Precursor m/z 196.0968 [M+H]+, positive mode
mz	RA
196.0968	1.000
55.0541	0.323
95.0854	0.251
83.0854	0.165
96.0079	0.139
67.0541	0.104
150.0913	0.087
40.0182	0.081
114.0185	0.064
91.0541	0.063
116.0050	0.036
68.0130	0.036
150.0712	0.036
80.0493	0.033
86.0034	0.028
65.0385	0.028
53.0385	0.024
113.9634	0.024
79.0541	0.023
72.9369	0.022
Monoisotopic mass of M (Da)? 195.0895
What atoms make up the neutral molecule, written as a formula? C10H13NO3
What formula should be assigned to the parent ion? C10H14NO3+
Substructures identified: carboxylic acid
Proposed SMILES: O=C(O)c1coc(C2CCCCC2)n1
Which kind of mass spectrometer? Orbitrap ID-X, MSn scans merged into one pseudo-MS2
Energy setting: stepped or merged NCE 20/40/45/60
